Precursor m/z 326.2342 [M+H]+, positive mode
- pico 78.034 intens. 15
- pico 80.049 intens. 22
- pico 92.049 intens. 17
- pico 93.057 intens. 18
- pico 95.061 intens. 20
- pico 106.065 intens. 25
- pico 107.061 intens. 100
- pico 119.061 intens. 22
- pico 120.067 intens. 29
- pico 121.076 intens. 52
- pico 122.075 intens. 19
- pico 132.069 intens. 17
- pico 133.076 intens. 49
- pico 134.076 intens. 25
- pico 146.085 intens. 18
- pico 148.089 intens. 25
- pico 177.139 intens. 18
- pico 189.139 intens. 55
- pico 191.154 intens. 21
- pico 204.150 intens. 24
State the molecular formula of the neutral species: C19H27N5. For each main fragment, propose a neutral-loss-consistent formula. 204.150 C12H18N3+, 189.139 C12H17N2+, 133.076 C8H9N2+, 121.076 C7H9N2+, 120.067 C7H8N2+, 107.061 C6H7N2+, 106.065 C7H8N+, 80.049 C5H6N+. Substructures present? secondary amine, pyridine. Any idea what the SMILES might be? Cc1nccnc1C(C)NCc1ccc(N2CCCCCC2)nc1. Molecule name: {[6-(azepan-1-yl)pyridin-3-yl]methyl}[1-(3-methylpyrazin-2-yl)ethyl]amine. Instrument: Bruker timsTOF Pro 2. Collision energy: 60 eV. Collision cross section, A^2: 185.7.
